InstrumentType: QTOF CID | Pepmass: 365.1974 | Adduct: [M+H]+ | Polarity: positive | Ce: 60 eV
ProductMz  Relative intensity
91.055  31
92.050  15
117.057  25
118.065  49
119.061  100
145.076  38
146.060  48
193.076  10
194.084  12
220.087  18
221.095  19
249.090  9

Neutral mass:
364.1899
Q: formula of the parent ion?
C21H25N4O2+
Fragment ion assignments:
146.060 C9H8NO+, 119.061 C7H7N2+, 118.065 C8H8N+
Write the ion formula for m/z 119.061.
C7H7N2+
Loss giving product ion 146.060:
C12H17N3O
Q: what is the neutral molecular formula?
C21H24N4O2
Number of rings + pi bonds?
12
Anyone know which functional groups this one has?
amide; benzene ring; imidazole
Report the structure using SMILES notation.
CCN(CC)C(=O)c1cccc(NC(=O)C(C)n2cnc3ccccc32)c1
